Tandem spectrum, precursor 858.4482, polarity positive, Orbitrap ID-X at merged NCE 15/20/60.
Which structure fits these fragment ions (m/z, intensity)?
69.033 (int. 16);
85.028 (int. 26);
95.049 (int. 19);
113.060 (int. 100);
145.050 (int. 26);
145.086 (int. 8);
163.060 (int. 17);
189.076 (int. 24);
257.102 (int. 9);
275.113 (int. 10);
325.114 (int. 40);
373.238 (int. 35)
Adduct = [M+NH4]+
Formula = C42H64O17
Smiles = COC1CC(OC2CCC3(C)C(=CCC4C3CCC3(C)C(C5=CC(=O)OC5)CCC43O)C2)OC(C)C1OC1OC(COC2OC(CO)C(O)C(O)C2O)C(O)C(O)C1O
